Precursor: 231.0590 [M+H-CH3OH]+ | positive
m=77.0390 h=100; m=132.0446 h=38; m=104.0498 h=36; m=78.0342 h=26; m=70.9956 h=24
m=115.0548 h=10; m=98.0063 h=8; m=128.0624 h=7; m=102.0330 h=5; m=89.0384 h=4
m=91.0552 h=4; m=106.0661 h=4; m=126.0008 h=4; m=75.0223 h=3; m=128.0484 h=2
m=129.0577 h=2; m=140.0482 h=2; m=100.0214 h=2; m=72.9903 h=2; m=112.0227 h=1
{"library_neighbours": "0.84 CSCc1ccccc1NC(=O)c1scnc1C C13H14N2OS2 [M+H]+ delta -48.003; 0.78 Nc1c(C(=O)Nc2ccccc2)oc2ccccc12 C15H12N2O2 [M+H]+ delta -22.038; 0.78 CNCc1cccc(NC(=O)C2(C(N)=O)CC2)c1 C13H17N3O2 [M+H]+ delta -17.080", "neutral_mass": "262.0776", "formula": "C13H14N2O2S", "smiles": "COCc1ccccc1NC(=O)c1scnc1C", "instrument": "Bruker timsTOF Pro 2", "collision_energy": "60 eV", "ccs": "149.1"}
